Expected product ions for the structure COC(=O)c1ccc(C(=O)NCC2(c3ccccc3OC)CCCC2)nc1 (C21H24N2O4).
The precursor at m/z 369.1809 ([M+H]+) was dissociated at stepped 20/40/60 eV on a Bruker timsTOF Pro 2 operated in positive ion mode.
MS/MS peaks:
**STRONG (>30%)** 121.065	91.054	181.062	136.040	369.181
**MEDIUM (5-30%)** 164.035	261.124	81.070
